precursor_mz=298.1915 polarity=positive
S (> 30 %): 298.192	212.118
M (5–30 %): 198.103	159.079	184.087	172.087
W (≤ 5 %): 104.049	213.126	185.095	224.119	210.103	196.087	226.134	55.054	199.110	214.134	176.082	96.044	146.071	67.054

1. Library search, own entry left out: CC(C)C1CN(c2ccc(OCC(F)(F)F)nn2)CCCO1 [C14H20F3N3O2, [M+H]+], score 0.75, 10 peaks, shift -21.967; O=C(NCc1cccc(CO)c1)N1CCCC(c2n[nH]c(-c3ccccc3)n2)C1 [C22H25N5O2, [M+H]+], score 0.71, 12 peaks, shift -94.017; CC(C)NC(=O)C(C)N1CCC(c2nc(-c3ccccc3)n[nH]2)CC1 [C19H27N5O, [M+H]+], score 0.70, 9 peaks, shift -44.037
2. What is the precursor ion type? [M+H]+
3. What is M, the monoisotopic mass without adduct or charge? 297.1841
4. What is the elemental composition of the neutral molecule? C18H23N3O
5. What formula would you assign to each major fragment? 212.118 C13H14N3+, 198.103 C12H12N3+, 184.087 C11H10N3+, 172.087 C10H10N3+, 159.079 C9H9N3+
6. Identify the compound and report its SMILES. c1ccc(-c2nnc3n2CCCCC3C2CCOCC2)cc1
7. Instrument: Orbitrap ID-X, MSn scans merged into one pseudo-MS2
8. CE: merged NCE 20/40/60
